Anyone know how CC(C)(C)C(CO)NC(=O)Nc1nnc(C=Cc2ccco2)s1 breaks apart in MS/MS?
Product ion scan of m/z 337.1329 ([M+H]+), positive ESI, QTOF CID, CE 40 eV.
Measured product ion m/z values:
75.002: 4 | 80.050: 3 | 97.011: 4 | 107.061: 3 | 118.123: 3 | 119.037: 10 | 120.044: 8 | 124.022: 12 | 135.055: 3 | 149.017: 7 | 152.018: 16 | 165.036: 17 | 166.044: 39 | 167.028: 4 | 191.015: 5 | 192.023: 23 | 194.039: 100 | 220.018: 60
